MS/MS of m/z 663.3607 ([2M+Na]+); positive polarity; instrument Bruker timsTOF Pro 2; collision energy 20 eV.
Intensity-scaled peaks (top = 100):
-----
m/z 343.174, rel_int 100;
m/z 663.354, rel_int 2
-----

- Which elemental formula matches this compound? C16H24N4O3
- Write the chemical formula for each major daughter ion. 343.174 C16H24N4NaO3+
